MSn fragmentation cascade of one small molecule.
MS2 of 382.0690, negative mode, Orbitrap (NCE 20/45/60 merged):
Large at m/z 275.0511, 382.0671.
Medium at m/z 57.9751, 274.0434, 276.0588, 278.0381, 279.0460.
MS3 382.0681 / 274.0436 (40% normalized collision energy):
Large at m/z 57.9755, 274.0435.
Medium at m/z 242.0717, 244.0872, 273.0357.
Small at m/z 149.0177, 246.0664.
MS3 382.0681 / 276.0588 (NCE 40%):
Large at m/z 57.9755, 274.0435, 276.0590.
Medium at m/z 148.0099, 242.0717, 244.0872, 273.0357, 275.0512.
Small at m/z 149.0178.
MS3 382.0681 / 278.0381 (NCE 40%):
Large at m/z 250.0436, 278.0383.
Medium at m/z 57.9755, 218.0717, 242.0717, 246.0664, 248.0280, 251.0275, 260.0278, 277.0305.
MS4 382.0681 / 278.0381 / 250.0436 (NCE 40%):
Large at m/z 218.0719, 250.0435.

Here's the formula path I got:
C19H16N3O2S2-, minus C3H8O2S gives C16H8N3S-
C19H16N3O2S2-, minus C3H6O2S gives C16H10N3S-
ADDUCT	[M-H]-
FORMULA	C19H17N3O2S2
SMILES	CC(C)S(=O)(=O)c1ccc2nccc(Nc3ccc4scnc4c3)c2c1
